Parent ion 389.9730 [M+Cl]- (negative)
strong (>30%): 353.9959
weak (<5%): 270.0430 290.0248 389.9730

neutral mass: 355.0048
candidate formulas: C9H13Cl2F2NO7 (-0.3 ppm), C16H3F2N3O5 (-1.3 ppm), C12H15Cl2NO5S (-3.4 ppm), C8H11Cl2N7O3S (+4.2 ppm); 64 CHNOPSFCl formulas within 5 ppm
formula: C12H15Cl2NO5S
neutral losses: ClH (hydrogen chloride) to 353.9959
rdbe: 5
smiles: CS(=O)(=O)c1ccc(C(O)C(CO)NC(=O)C(Cl)Cl)cc1
name: thiamphenicol
instrument: Orbitrap ID-X
collision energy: NCE 15
